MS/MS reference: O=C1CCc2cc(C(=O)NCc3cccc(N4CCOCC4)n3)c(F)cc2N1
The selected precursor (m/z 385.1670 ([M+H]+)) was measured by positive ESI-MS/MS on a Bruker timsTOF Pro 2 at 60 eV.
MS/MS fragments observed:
m/z 109.0455 | 4; 120.0692 | 3; 122.0410 | 5; 133.0765 | 2; 135.0487 | 5; 136.0566 | 26; 150.0358 | 15; 164.0514 | 29; 177.1028 | 5; 192.0464 | 100
Ion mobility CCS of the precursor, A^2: 194.8
